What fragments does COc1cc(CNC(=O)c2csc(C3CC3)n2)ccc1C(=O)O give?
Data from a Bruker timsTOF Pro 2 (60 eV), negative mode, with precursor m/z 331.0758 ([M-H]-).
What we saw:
124.023:100 102.033:12 118.034:9 155.041:9 172.041:8 92.050:6 118.030:5
